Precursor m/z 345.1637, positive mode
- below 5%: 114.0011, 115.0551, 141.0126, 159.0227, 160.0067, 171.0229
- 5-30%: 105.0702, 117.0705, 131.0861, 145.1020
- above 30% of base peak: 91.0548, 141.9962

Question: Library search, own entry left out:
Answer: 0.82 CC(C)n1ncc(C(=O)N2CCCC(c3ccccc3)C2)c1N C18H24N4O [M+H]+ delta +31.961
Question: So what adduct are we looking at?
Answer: [M+H]+
Question: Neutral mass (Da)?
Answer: 344.1558
Question: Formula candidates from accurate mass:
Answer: C19H24N2O2S (+1.7 ppm), C17H26FO4P (+3.3 ppm), C12H29N2O5PS (+8.6 ppm); 63 CHNOPSFCl formulas within 10 ppm
Question: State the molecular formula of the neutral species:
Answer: C19H24N2O2S
Question: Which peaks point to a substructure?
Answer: 91.0548 = benzyl/tropylium
Question: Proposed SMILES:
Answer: C1CN(C(=O)c2csc(CO)n2)C(CC)(CCc2ccccc2)C1
Question: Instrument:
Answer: Bruker timsTOF Pro 2
Question: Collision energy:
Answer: 40 eV
Question: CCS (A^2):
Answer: 175.4
